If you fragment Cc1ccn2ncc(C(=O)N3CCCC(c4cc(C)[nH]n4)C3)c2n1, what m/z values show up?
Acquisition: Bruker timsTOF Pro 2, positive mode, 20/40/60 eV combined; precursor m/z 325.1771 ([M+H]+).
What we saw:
• 160.0513   1.00 <C8H6N3O+>
• 325.1776   0.25 <C17H21N6O+>
• 192.1141   0.09 <C10H14N3O+>
• 132.0565   0.07 <C7H6N3+>
• 105.0457   0.06 <C6H5N2+>
Ion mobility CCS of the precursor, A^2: 178.0
